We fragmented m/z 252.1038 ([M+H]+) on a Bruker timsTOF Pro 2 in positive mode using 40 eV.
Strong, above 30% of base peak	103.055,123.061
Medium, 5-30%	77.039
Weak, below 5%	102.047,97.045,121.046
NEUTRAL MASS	251.0958
FORMULA	C13H14FNO3
RDBE	7
SMILES	C1C(=O)N(CCc2ccc(F)cc2)CC1C(=O)O
